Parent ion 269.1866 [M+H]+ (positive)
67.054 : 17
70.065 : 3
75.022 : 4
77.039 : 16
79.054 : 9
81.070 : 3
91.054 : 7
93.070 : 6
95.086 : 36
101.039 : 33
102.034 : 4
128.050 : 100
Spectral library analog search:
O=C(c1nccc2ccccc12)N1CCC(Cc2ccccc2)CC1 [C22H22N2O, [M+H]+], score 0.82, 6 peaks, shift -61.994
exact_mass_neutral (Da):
268.1787
Which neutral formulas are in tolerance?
C7H24N8OS (-0.2 ppm), C14H24N2O3 (+2.4 ppm), C12H26F2N2S (+3.2 ppm), C8H25N6O2P (+6.2 ppm), C7H21FN8O2 (+8.1 ppm); 10 CHNOPSFCl formulas within 10 ppm
Deduce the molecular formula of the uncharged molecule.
C14H24N2O3
What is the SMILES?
CN1CCCN(C(=O)C(O)C2CCCCC2)CC1=O
Instrument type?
Bruker timsTOF Pro 2
Collision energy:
60 eV
CCS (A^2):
160.6
